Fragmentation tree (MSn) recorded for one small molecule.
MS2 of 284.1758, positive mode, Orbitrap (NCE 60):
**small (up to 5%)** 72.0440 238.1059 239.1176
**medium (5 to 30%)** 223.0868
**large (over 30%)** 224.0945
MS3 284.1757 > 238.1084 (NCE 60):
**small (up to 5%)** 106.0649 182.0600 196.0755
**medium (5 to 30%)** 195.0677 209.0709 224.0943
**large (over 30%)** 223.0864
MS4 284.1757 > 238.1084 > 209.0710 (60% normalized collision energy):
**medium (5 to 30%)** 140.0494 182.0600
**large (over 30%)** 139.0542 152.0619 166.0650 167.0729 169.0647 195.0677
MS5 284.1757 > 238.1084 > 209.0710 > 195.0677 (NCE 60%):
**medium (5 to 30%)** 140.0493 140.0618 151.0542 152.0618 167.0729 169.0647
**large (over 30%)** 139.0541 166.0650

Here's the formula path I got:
C17H22N3O+ -(C2H8N)-> C15H14N2O+ -(C2H5)-> C13H9N2O+ -(N)-> C13H9NO+
- What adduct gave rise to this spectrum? [M+H]+
- Predicted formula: C17H21N3O
- Structure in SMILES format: CN(C)C(=O)Nc1cccc(-c2ccc(N(C)C)cc2)c1
- Library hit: Atglistatin
